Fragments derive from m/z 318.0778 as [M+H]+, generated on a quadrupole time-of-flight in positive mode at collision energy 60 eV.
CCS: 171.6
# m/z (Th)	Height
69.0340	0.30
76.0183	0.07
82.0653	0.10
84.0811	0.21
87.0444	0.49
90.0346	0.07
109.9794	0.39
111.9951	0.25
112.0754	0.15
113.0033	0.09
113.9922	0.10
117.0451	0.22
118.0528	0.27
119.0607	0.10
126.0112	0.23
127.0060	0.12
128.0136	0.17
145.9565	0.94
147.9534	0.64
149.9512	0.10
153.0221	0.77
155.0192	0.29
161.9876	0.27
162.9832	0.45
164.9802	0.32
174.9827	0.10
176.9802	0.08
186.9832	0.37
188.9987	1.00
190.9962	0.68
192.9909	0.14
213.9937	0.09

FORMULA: C13H17Cl2N3O2
GROUPS: carboxylic acid, tertiary amine, pyridine, piperazine, aryl chloride
SMILES: O=C(O)CCCN1CCN(c2ncc(Cl)cc2Cl)CC1
